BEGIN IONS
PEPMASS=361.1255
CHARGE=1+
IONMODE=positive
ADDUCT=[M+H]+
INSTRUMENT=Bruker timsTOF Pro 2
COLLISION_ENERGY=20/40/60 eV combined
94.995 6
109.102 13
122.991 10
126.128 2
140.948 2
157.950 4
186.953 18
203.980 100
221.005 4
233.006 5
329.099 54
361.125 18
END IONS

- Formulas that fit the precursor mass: C15H24N2O4S2 (+1.3 ppm), C17H23Cl2FN2O (+3.0 ppm), C17H26Cl2N2S (-3.2 ppm), C10H25ClN6O2S2 (+3.7 ppm), C20H24O2S2 (-9.9 ppm); 105 CHNOPSFCl formulas within 10 ppm
- What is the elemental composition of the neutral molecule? C15H24N2O4S2
- Formula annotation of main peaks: 329.099 C14H21N2O3S2+; 203.980 C6H6NO3S2+; 186.953 C6H3O3S2+
- Give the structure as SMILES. CCCC1(COC)CCCN1C(=O)c1sc(S(N)(=O)=O)cc1C
